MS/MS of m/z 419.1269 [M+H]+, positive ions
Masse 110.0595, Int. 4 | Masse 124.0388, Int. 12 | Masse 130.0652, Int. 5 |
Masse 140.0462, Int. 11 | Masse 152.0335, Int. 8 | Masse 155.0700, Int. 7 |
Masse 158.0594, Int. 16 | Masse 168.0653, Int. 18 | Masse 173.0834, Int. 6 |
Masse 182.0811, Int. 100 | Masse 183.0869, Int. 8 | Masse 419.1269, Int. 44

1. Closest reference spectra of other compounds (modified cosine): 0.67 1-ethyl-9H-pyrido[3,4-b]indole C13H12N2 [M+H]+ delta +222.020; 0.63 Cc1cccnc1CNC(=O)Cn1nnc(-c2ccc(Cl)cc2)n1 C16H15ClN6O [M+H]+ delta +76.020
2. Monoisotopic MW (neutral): 418.1199
3. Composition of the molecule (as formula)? C20H22N2O6S
4. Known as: 4-(3,5-DIMETHYL-1,2-OXAZOL-4-YL)-N-(3,4,5-TRIMETHOXYPHENYL)BENZENE-1-SULFONAMIDE
5. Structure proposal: COc1cc(NS(=O)(=O)c2ccc(-c3c(C)noc3C)cc2)cc(OC)c1OC
6. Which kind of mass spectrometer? Orbitrap ID-X
7. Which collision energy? stepped or merged NCE 20/30/60
